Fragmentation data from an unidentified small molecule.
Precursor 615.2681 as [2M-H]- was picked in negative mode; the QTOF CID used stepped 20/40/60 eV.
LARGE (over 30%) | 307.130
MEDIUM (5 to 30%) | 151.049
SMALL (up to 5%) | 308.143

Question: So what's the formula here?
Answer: C15H20N2O5
Question: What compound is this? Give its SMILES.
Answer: COc1ccnc(C(=O)NCC(C(=O)O)C2CCOCC2)c1
